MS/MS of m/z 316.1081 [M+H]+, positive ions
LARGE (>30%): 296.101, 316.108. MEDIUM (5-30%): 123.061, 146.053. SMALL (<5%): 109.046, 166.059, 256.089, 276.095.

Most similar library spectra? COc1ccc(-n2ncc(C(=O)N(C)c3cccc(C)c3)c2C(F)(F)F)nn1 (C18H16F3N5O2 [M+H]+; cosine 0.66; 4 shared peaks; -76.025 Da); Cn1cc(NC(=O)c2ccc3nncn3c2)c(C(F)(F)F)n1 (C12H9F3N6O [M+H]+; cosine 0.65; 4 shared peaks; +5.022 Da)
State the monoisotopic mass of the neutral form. 315.0995
State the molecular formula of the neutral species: C14H13F4N3O
Annotated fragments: 296.101 C14H13F3N3O+, 166.059 C5H7F3N3+, 146.053 C5H6F2N3+, 123.061 C8H8F+
Can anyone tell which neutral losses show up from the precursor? FH (hydrogen fluoride) to 296.101
Substructures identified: amide, benzene ring, pyrazole, trifluoromethyl, aryl fluoride
Structure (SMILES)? Cn1ncc(NC(=O)CCc2ccccc2F)c1C(F)(F)F
What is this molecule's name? 3-(2-fluorophenyl)-N-[1-methyl-5-(trifluoromethyl)-1H-pyrazol-4-yl]propanamide
Instrument: Bruker timsTOF Pro 2
Which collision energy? 20 eV
